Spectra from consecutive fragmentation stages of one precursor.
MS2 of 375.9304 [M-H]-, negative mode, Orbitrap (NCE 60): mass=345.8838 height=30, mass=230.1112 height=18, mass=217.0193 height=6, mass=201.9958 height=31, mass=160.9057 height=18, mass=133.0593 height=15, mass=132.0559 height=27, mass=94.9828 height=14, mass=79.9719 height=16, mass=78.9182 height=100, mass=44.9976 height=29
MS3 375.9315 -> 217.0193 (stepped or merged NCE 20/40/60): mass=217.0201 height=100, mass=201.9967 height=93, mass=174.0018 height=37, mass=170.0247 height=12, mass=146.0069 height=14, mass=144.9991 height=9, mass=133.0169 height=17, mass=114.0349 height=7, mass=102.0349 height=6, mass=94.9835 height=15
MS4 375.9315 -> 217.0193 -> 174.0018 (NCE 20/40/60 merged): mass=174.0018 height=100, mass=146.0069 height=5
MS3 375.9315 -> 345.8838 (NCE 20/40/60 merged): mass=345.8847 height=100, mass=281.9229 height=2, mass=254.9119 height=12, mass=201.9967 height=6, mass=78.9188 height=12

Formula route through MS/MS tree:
C12H11BrNO4S2- -(C2H6)-> C10H5BrNO4S2-
{"formula": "C12H12BrNO4S2", "smiles": "COc1ccc(OC)c(NS(=O)(=O)c2ccc(Br)s2)c1"}
